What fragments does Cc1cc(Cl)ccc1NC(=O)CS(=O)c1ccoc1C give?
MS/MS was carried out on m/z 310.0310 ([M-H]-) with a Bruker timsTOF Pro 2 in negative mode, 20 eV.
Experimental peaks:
127.993 3
139.020 6
140.027 43
143.017 11
180.022 9
182.039 4
228.997 100
310.031 3
